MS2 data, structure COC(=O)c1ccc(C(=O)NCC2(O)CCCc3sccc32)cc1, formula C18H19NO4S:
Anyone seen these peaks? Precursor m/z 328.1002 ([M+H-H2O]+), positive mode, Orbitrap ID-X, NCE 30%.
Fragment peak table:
149.0418(19.9%) (C9H9S+), 163.0388(100.0%) (C9H7O3+), 180.0656(10.7%) (C9H10NO3+), 328.1003(6.2%) (C18H18NO3S+)
